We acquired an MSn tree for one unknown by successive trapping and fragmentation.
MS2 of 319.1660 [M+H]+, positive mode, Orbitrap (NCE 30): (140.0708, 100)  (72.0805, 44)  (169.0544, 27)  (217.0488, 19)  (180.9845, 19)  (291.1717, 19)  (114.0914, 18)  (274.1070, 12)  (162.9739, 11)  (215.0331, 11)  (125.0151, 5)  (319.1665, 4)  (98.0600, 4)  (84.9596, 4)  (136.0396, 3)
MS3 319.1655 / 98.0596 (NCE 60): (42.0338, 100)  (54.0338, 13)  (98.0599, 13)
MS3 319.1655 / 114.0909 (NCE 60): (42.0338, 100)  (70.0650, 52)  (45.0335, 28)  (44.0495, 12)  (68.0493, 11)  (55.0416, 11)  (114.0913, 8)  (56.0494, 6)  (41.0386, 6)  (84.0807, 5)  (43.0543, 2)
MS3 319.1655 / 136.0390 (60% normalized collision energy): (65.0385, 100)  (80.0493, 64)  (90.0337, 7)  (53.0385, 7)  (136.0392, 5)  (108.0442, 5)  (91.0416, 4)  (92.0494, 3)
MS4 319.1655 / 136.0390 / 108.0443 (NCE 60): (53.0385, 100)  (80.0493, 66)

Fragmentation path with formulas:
C17H23N2O4+, minus C12H15NO3 gives C5H8NO+
C17H23N2O4+, minus C11H11NO3 gives C6H12NO+
C17H23N2O4+, minus C10H17NO2 gives C7H6NO2+, minus CO gives C6H6NO+
formula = C17H22N2O4
name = 3-(4-morpholinyl)-1-(2-propoxyphenyl)-2,5-pyrrolidinedione
smiles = CCCOc1ccccc1N1C(=O)CC(N2CCOCC2)C1=O
